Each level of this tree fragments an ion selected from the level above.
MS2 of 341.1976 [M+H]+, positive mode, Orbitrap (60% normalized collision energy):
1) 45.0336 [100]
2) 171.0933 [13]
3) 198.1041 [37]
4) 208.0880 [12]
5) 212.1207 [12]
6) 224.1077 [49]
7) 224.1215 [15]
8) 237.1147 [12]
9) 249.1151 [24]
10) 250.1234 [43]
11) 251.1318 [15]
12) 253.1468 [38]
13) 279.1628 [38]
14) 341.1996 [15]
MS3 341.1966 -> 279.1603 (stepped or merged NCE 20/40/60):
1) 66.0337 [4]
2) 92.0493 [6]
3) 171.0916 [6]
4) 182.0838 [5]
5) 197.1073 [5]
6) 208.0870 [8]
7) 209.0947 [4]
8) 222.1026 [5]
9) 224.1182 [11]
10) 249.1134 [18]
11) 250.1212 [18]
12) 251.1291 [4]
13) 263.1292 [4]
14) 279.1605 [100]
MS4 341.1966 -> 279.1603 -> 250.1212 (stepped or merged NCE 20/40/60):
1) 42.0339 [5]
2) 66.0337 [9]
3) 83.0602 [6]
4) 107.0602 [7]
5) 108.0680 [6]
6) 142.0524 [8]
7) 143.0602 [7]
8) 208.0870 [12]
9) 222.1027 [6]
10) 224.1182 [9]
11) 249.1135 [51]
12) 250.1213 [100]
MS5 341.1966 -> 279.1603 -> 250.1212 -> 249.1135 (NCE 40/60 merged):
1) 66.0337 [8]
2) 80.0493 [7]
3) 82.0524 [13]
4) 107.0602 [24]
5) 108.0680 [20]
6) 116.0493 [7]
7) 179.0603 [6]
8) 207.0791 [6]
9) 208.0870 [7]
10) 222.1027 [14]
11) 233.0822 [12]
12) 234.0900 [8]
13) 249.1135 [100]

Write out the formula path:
C19H25N4O2+ -(C2H6O2)-> C17H19N4+ -(C2H5)-> C15H14N4+ -(H)-> C15H13N4+
Q: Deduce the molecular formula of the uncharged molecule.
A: C19H24N4O2
Q: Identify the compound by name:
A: 2-(2-((2-ethyl-5-methyl-3-phenylpyrazolo[1,5-a]pyrimidin-7-yl)amino)ethoxy)ethanol
Q: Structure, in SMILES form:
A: CCc1nn2c(NCCOCCO)cc(C)nc2c1-c1ccccc1
